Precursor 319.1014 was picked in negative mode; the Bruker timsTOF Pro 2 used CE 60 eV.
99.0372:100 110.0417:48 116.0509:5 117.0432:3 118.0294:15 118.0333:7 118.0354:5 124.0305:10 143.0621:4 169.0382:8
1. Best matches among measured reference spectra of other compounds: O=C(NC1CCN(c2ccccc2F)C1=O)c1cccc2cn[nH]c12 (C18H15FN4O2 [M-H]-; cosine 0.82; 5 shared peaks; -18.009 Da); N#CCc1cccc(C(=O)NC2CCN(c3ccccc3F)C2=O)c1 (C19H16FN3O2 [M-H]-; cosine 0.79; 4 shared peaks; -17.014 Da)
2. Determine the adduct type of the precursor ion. [M-H]-
3. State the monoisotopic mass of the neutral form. 320.1085
4. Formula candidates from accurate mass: C15H14F2N4O2 (+0.6 ppm), C8H14F2N10S (-1.5 ppm), C13H13F5N4 (+8.2 ppm); 62 CHNOPSFCl formulas within 10 ppm
5. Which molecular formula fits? C15H14F2N4O2
6. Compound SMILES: Cc1[nH]nc(C(=O)NC2CCN(c3ccccc3F)C2=O)c1F
